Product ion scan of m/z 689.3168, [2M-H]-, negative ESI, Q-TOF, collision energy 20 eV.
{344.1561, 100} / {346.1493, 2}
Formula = C17H23N5OS
Fragments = 344.1561 C17H22N5OS-
